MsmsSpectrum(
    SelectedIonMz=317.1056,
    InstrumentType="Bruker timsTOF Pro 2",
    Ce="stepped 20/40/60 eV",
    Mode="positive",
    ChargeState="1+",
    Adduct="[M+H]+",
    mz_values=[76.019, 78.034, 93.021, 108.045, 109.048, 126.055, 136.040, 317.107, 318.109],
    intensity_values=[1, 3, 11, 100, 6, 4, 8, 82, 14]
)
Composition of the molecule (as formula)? C17H17ClN2O2
Groups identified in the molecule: amide; methoxy; benzene ring; pyridine; aryl chloride
Compound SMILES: COc1ccnc(C(=O)N2CCCCc3cc(Cl)ccc32)c1
Identity: 7-chloro-1-(4-methoxypyridine-2-carbonyl)-2,3,4,5-tetrahydro-1H-1-benzazepine
